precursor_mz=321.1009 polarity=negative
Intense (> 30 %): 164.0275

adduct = [M-H]-
formula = C16H19ClN2O3
groups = carboxylic acid, amide, benzene ring, indole, aryl chloride
smiles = c12ccccc1n(C)c(C(=O)NC(C)(CC)CC(=O)O)c2Cl
instrument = Bruker timsTOF Pro 2
collision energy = 40 eV
ccs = 176.4
